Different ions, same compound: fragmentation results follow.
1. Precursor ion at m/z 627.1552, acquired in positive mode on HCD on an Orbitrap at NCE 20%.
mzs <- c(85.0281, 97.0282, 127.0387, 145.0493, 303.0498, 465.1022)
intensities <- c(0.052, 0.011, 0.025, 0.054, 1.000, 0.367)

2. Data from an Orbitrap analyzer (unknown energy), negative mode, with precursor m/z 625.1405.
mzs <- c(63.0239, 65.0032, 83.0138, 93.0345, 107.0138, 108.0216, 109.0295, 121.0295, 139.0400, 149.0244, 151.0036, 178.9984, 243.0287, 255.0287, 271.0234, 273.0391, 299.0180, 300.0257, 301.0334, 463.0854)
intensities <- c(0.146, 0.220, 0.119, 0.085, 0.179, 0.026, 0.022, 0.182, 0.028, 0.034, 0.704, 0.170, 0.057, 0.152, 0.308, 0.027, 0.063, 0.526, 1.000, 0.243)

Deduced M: 626.1479 from 627.1552 as [M+H]+; 626.1478 from 625.1405 as [M-H]-.
Formula: C27H30O17
Fragments: from the [M+H]+ precursor, 465.1022 C21H21O12+, 303.0498 C15H11O7+, 145.0493 C6H9O4+, 85.0281 C4H5O2+
Class: Phenylpropanoids and polyketides > Flavonoids > Flavonoid glycosides
Np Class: Shikimates and Phenylpropanoids; Flavonoids; Flavonols
Smiles: O=c1c(OC2OC(CO)C(O)C(O)C2O)c(-c2ccc(OC3OC(CO)C(O)C(O)C3O)c(O)c2)oc2cc(O)cc(O)c12
Name: Quercetin 3,4'-diglucoside
Main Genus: Allium
